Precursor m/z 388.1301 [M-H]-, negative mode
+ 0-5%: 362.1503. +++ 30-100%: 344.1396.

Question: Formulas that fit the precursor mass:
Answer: C22H19N3O4 (-0.5 ppm), C14H29ClNO7P (+0.9 ppm), C14H24Cl2F3N5 (+3.3 ppm); 60 CHNOPSFCl formulas within 5 ppm
Question: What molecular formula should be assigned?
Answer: C22H19N3O4
Question: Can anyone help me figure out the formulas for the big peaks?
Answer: 344.1396 C21H18N3O2-
Question: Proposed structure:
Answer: CCOc1ccc(-c2[nH]nc3nc(-c4cccc(OC)c4)cc(C(=O)O)c23)cc1
Question: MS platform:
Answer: Orbitrap ID-X
Question: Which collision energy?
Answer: NCE 20
